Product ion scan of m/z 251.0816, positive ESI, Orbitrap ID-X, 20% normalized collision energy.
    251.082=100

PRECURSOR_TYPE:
[M+H]+
Formulas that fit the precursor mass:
C6H12FN6O2P (-0.1 ppm), C15H10N2O2 (+0.4 ppm), C9H15ClF4O (-1.7 ppm), C10H11ClN6 (+3.8 ppm); 13 CHNOPSFCl formulas within 5 ppm
Molecular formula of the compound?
C15H10N2O2
Which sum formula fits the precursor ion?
C15H11N2O2+
